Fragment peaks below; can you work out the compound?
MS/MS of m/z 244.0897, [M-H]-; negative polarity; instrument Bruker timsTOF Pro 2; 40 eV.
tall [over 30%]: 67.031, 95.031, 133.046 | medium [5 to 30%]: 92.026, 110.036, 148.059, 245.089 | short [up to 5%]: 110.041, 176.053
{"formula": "C13H12FN3O", "smiles": "O=C(NC1CCc2cc(F)ccc21)c1cc[nH]n1"}
